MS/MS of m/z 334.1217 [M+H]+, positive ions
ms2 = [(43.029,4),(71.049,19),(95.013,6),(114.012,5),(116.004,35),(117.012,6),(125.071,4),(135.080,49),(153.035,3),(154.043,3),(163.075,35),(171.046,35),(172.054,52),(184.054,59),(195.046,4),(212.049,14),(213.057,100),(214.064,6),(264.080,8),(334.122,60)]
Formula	C16H19N3O3S
Fragments	184.054 C7H10N3OS+, 172.054 C6H10N3OS+, 171.046 C6H9N3OS+, 163.075 C10H11O2+, 135.080 C9H11O+
Smiles	n1nc(C2CCCO2)sc1NC(=O)COc1c(C)cccc1C
Name	2-(2,6-dimethylphenoxy)-N-(5-tetrahydro-2-furanyl-1,3,4-thiadiazol-2-yl)acetamide
Instrument	Orbitrap ID-X
Collision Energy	NCE 30%
